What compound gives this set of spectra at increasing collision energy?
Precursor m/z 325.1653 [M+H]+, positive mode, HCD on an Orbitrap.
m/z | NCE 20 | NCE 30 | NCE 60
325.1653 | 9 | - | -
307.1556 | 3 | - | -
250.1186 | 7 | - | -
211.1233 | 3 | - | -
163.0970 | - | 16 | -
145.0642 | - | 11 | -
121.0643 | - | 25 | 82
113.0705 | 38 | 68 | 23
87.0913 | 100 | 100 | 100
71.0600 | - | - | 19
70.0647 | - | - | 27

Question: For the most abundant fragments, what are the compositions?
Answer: 113.0705 C5H9N2O+; 87.0913 C4H11N2+; 71.0600 C3H7N2+; 70.0647 C4H8N+
Question: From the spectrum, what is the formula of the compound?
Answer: C18H20N4O2
Question: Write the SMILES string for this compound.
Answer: c1(NC(=O)N2CCN(C(=O)Nc3ccccc3)CC2)ccccc1
Question: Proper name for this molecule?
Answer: 1,4-Piperazinedicarboxanilide
